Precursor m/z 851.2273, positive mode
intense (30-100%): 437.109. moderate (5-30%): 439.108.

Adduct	[2M+Na]+
Formula	C20H22N4O2S2
Instrument	Bruker timsTOF Pro 2
Collision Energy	20/40/60 eV combined
Ccs	285.1
